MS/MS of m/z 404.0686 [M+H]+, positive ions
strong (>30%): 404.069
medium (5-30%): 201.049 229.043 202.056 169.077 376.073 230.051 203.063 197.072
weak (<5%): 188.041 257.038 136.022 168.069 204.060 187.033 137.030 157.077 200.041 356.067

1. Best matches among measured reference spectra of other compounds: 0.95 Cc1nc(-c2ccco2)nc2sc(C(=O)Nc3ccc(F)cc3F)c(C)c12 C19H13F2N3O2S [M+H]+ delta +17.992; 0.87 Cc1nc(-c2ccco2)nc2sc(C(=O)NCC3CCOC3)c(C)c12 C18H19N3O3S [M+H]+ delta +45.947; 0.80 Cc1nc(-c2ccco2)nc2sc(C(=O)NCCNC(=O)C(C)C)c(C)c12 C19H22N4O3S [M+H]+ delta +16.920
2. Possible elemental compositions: C10H21ClF3N3O4S2 (-0.2 ppm), C19H12F3N3O2S (+2.7 ppm), C12H18N7O3PS2 (-9.2 ppm); 228 CHNOPSFCl formulas within 10 ppm
3. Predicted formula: C19H12F3N3O2S
4. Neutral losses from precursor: CO (carbon monoxide) to 376.073
5. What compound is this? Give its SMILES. c1ccc(-c2nc(C)c3c(C)c(C(=O)Nc4ccc(F)c(F)c4F)sc3n2)o1
6. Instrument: Bruker timsTOF Pro 2
7. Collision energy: 20/40/60 eV combined
8. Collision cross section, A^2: 192.5
